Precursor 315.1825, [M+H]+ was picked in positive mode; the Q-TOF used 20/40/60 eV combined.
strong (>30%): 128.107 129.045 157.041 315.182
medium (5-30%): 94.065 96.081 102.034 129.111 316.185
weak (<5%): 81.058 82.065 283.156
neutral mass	314.1743
precursor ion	C17H23N4O2+
fragments	157.041 C9H5N2O+, 129.045 C8H5N2+, 128.107 C7H14NO+
formula	C17H22N4O2
rdbe	9
groups	amide, methoxy, tertiary amine, benzene ring, pyrrolidine
smiles	CN1CC(OC)CC1CN(C)C(=O)c1cccc2nccnc12
